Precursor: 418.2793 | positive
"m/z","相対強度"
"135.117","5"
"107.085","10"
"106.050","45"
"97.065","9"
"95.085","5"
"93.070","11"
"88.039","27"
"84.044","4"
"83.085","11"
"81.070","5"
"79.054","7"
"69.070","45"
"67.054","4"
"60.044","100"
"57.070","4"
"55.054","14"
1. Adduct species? [M+H]+
2. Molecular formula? C21H39NO7
3. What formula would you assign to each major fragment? 106.050 C3H8NO3+, 88.039 C3H6NO2+, 69.070 C5H9+, 60.044 C2H6NO+, 55.054 C4H7+
4. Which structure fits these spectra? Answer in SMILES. CC(C)CCCCC(CC(=O)NC(CO)C(=O)O)OC(=O)CC(O)CCC(C)C
5. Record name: 3-hydroxy-2-[[3-(3-hydroxy-6-methylheptanoyl)oxy-8-methylnonanoyl]amino]propanoic acid
6. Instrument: Orbitrap ID-X
7. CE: 60% (normalized)
